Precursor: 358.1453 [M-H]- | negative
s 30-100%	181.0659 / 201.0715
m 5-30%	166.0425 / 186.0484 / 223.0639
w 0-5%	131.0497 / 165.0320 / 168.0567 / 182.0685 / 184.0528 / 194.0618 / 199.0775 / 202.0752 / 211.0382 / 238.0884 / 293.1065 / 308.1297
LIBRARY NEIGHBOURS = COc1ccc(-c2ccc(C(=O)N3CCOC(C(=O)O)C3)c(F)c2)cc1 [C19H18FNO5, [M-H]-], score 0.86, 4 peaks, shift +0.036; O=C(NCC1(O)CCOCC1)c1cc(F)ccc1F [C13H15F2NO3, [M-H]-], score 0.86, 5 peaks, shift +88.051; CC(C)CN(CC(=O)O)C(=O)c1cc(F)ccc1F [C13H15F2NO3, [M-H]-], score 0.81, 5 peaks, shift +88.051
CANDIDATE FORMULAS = C15H22F5NO3 (+1.6 ppm), C20H22FNO4 (-2.0 ppm), C14H28F2NO3PS (+8.4 ppm), C10H21ClF3N9 (-9.7 ppm); 66 CHNOPSFCl formulas within 10 ppm
FORMULA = C20H22FNO4
PRECURSOR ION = C20H21FNO4-
GROUPS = amide, alcohol, methoxy, benzene ring, aryl fluoride
SMILES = COc1ccc(-c2ccc(C(=O)NCC3(O)CCOCC3)c(F)c2)cc1
NAME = 3-fluoro-N-[(4-hydroxyoxan-4-yl)methyl]-4'-methoxy-[1,1'-biphenyl]-4-carboxamide
INSTRUMENT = Bruker timsTOF Pro 2
COLLISION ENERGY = 40 eV
CCS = 196.3
